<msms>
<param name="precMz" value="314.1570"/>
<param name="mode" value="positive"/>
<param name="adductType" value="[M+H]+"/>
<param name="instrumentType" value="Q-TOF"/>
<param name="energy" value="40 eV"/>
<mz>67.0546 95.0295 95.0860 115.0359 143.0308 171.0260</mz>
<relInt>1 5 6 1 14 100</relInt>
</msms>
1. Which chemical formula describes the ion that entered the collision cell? C16H22F2NO3+
2. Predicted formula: C16H21F2NO3
3. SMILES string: FC(F)Oc1cccc(C(=O)N2CCCC(C)(OC)CC2)c1
4. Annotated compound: 1-[3-(difluoromethoxy)benzoyl]-4-methoxy-4-methylazepane
